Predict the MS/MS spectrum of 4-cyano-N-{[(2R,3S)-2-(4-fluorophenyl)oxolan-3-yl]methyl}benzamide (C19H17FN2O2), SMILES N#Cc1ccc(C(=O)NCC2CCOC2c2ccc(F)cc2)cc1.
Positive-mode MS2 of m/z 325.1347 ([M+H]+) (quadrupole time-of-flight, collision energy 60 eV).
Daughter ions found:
MAJOR [over 30%]: 102.0347, 130.0295, 146.0536 [C10H7F+]
MODERATE [5 to 30%]: 109.0458 [C7H6F+], 130.0413 [C9H6O+], 133.0456 [C9H6F+], 145.0456 [C10H6F+]
MINOR [up to 5%]: 75.0241, 115.0550, 120.0447 [C7H6NO+], 125.0402 [C7H6FO+], 159.0610 [C11H8F+]
